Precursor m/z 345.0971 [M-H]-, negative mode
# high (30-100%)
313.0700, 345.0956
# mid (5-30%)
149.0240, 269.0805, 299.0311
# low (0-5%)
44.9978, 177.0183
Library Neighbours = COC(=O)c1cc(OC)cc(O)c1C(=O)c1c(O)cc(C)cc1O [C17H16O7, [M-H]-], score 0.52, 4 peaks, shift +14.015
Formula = C18H18O7
Neutral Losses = CH4O (methanol) to 313.0700
Smiles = COCc1c(O)cc(C)cc1Oc1c(C)c2c(c(O)c1O)C(=O)OC2
Instrument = Orbitrap ID-X
Collision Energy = NCE 20
